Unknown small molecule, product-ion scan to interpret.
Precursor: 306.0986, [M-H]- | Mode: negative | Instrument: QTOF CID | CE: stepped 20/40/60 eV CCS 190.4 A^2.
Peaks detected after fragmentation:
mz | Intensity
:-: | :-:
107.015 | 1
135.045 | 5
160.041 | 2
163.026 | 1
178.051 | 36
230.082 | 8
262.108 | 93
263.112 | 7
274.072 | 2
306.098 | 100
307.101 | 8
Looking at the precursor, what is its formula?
C15H16NO6-
Losses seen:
CO2 (carbon dioxide) to 262.108
Chemical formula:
C15H17NO6
rdbe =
8
Proposed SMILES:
COC1(C(=O)O)CCN(C(=O)c2ccc3c(c2)OCCO3)C1
Name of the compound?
1-(2,3-dihydro-1,4-benzodioxine-6-carbonyl)-3-methoxypyrrolidine-3-carboxylic acid
